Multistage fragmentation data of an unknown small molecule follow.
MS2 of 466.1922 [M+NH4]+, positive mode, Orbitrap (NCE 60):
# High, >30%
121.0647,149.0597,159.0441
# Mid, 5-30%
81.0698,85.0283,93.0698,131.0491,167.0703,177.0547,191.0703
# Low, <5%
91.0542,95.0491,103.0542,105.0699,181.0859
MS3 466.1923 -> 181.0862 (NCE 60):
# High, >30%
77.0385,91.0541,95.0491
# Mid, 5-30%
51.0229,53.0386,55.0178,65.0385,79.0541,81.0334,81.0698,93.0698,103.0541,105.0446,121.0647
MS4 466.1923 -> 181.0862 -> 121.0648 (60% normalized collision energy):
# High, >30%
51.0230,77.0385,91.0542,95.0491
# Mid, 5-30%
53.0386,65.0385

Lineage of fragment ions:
C19H32NO12+ -(C9H19NO9)-> C10H13O3+ -(C2H4O2)-> C8H9O+
Formula: C19H28O12
Class: Prenol lipids / Terpene glycosides
Smiles: C12C(C(=O)OC)=COC(OC3OC(CO)C(O)C(O)C3O)C1C(C)(OC(C)=O)CC2O
Name: 8-O-Acetyl shanzhiside methyl ester
